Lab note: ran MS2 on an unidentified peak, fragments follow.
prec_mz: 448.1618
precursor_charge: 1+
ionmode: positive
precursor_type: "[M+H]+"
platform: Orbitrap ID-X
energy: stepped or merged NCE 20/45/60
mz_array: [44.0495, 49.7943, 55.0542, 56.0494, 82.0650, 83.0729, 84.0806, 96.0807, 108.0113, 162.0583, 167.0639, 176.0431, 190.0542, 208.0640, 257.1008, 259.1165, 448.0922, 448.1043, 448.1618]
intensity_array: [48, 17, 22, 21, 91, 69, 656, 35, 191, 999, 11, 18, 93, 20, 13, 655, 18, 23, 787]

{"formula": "C18H24F3N5O3S", "smiles": "CS(=O)(=O)N1CCC(C(=O)N2CC3CN(c4nccc(C(F)(F)F)n4)CC3C2)CC1"}
